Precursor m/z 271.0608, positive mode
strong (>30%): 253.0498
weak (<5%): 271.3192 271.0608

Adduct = [M+H]+
Neutral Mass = 270.0528
Formula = C15H10O5
Class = Organoheterocyclic compounds > Benzoxepines
Groups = phenol, benzene ring
Smiles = Cc1cc(O)c2c(=O)c3c(O)cccc3c(=O)oc2c1
Name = Alternaphenol B
Instrument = Orbitrap ID-X
Collision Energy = 20% (normalized)
